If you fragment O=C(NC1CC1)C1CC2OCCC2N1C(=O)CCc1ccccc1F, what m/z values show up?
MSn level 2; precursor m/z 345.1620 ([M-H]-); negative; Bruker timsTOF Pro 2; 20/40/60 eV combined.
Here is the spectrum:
80.0505 21
146.0615 30
147.0451 74
165.1033 278
167.0514 83
177.1039 22
195.1141 999
212.1076 43
242.1181 81
262.1247 55
345.1620 806
Ion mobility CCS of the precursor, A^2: 181.2
